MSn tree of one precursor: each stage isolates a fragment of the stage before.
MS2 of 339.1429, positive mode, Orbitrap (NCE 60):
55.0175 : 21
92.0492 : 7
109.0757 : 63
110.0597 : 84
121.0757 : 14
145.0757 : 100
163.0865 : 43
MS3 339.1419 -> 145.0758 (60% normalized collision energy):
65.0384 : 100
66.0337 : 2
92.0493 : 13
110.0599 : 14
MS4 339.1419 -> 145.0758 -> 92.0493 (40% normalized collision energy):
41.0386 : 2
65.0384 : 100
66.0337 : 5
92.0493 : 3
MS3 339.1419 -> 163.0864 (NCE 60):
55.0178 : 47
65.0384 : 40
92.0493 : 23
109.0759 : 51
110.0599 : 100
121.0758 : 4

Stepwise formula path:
C16H18F3N4O+ -(C7H9F3N2O)-> C9H9N2+ -(C3H3N)-> C6H6N+
C16H18F3N4O+ -(C7H7F3N2)-> C9H11N2O+
What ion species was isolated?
[M+H]+
So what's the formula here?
C16H17F3N4O
Give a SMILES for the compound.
Cc1ccnc(NC(=O)CCn2nc(C(F)(F)F)cc2C2CC2)c1
